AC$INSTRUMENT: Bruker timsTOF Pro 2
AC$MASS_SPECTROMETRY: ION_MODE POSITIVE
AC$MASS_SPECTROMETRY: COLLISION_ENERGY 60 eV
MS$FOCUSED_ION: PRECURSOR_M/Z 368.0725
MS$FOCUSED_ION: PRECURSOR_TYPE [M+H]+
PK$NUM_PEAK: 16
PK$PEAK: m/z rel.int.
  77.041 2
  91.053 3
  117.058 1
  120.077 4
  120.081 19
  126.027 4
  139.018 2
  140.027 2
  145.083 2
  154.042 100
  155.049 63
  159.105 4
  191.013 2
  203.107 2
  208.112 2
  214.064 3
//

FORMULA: C17H18ClNO4S
PRECURSOR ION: C17H19ClNO4S+
FRAGMENTS: 154.042 C8H9ClN+; 120.081 C8H10N+; 91.053 C7H7+
SMILES: COC(=O)Cc1cccc(S(=O)(=O)N(C)c2ccc(C)c(Cl)c2)c1
